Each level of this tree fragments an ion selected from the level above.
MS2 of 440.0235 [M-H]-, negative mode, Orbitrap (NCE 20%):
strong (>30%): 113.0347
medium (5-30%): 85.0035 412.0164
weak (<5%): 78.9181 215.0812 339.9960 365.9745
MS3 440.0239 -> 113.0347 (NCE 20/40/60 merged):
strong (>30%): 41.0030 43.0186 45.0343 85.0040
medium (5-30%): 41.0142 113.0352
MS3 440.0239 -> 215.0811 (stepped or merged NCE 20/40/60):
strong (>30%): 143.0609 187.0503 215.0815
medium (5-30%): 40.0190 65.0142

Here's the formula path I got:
C20H15BrN3O4- -(C16H10BrNO2)-> C4H5N2O2-
C20H15BrN3O4- -(C8H4BrNO2)-> C12H11N2O2-
Q: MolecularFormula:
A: C20H16BrN3O4
Q: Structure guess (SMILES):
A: CCOC(=O)C1=NNC2(c3ccccc3)C(=O)N(c3cccc(Br)c3)C(=O)C12
Q: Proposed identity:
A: ethyl 5-(3-bromophenyl)-4,6-dioxo-6a-phenyl-1,3a,4,5,6,6a-hexahydropyrrolo[3,4-c]pyrazole-3-carboxylate
